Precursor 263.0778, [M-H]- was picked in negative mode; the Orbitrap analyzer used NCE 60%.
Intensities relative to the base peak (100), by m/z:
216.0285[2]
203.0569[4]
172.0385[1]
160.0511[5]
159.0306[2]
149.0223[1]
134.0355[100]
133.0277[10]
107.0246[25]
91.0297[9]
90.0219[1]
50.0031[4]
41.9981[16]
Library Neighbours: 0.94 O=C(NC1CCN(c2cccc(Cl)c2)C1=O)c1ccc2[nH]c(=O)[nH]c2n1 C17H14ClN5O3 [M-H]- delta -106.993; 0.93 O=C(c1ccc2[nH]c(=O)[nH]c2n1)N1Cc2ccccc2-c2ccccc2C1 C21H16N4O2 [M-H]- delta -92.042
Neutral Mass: 264.0859
Formula: C11H12N4O4
Precursor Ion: C11H11N4O4-
Fragments: 134.0355 C6H4N3O-; 133.0277 C6H3N3O-; 41.9981 CNO-
Groups: ester, amide, methoxy, pyridine, imidazole
Smiles: COC(=O)C(C)NC(=O)c1ccc2[nH]c(=O)[nH]c2n1
